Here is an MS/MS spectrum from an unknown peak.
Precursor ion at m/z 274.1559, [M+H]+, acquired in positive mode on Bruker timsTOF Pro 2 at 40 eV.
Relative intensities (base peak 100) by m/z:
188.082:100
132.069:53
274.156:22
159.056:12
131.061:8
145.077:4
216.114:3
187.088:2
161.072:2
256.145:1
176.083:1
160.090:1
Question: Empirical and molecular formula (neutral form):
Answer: C15H19N3O2
Question: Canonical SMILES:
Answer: Cn1cnc2cc(C(=O)N3CC(C(C)(C)O)C3)ccc21
